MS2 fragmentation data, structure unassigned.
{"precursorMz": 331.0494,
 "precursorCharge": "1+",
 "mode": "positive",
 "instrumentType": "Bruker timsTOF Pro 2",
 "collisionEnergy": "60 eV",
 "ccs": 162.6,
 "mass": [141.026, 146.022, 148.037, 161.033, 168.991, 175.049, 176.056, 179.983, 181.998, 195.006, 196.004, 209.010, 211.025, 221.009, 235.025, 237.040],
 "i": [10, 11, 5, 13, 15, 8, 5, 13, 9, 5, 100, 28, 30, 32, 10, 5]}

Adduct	[M+H]+
Formula	C11H14ClF3N2O2S
Smiles	CN(c1ncc(C(F)(F)F)cc1Cl)C(C)CS(C)(=O)=O
